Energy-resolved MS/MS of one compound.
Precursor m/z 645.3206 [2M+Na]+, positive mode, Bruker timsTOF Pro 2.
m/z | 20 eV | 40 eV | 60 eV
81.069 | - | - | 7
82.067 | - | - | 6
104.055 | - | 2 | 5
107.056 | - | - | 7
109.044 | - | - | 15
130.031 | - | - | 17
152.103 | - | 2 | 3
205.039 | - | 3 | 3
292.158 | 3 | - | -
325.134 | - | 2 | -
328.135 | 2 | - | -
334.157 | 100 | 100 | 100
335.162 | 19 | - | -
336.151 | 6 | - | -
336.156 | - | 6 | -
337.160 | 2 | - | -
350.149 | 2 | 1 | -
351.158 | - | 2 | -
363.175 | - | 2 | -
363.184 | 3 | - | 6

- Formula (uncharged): C15H25N3O2S
- Structure, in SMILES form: CCc1cnc(CCNC(=O)N2CCC(C)C(OC)C2)s1
